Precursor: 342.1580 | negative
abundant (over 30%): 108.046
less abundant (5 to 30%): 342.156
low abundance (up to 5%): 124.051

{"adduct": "[M-H]-", "formula": "C17H21N5O3", "rdbe": "10", "groups": "amide; pyridine; piperidine", "smiles": "Cc1ccnc(O)c1C(=O)NC1CCN(c2nccn(C)c2=O)CC1", "instrument": "Bruker timsTOF Pro 2", "collision_energy": "40 eV", "ccs": "189.3"}
